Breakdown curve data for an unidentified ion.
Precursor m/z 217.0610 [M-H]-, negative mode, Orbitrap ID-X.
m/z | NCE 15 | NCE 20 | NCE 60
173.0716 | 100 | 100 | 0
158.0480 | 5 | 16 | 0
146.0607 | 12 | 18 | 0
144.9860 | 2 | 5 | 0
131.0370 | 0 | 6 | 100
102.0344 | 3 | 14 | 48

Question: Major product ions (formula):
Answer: 173.0716 C10H9N2O-; 158.0480 C9H6N2O-
Question: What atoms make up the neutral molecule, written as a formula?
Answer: C11H10N2O3
Question: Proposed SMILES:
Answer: Cn1nc(CC(=O)O)c2ccccc2c1=O
